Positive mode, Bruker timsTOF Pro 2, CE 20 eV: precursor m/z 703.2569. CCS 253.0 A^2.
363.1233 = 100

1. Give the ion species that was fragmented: [2M+Na]+
2. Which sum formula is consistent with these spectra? C18H17FN4O2
3. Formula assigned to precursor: C36H34F2N8NaO4+
